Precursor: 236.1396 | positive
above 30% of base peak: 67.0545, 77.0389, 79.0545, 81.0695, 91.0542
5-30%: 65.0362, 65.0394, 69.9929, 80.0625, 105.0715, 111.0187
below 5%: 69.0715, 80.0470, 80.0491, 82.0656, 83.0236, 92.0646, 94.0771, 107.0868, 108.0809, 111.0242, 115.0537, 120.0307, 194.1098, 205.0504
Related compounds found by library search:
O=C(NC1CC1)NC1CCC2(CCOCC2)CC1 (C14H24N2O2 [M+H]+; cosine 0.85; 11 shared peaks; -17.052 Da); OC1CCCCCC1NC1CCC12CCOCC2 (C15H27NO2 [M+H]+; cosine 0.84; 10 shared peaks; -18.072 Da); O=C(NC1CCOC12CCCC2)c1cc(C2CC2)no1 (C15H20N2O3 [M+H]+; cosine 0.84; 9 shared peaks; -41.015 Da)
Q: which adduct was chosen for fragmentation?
[M+H-CH3OH]+
Formula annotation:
C13H21N3O3
Give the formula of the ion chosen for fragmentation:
C12H18N3O2+
Determine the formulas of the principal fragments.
111.0187 C4H3N2O2+; 91.0542 C7H7+; 81.0695 C6H9+; 79.0545 C6H7+; 67.0545 C5H7+
Elucidated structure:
COC1(CNC(=O)c2noc(C)n2)CCCCCC1
Instrument:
Bruker timsTOF Pro 2
CE:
60 eV
Collision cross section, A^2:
151.8
